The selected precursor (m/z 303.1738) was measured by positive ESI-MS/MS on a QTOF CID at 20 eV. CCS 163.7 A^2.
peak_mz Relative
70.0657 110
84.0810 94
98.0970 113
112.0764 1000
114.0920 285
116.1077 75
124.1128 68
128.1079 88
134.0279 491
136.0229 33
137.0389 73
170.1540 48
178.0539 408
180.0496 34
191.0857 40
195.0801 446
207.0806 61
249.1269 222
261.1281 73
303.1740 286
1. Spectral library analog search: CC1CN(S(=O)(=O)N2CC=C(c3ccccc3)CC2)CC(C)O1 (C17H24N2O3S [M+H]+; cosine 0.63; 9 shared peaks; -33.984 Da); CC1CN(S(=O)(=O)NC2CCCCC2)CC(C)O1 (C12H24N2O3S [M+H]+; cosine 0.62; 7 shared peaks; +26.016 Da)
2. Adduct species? [M+H]+
3. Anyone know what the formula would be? C14H26N2O3S
4. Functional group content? sulfonamide; morpholine
5. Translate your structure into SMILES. C(C1CC1)N(CC1CC1)S(=O)(=O)N1CC(C)OCC1C
6. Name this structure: N,N-bis(cyclopropylmethyl)-2,5-dimethylmorpholine-4-sulfonamide
